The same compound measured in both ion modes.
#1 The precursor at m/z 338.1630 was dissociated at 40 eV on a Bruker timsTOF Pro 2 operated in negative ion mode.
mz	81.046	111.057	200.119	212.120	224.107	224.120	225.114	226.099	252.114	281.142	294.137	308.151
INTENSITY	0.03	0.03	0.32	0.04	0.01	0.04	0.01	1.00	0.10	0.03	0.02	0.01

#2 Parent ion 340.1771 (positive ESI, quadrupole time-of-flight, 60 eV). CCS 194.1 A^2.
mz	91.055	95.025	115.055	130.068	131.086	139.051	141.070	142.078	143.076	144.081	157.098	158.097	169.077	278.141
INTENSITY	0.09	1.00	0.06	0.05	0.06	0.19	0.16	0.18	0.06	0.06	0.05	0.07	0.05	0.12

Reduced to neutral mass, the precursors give 339.1703 from 338.1630 as [M-H]-, 339.1698 from 340.1771 as [M+H]+.
1. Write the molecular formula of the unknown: C18H21N5O2
2. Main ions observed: from the [M-H]- precursor, 226.099 C13H12N3O-, 212.120 C13H14N3-, 200.119 C12H14N3-
3. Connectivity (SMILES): Cc1cc(C)c(-c2cc(NC(=O)c3cnn(CCO)c3)[nH]n2)cc1C
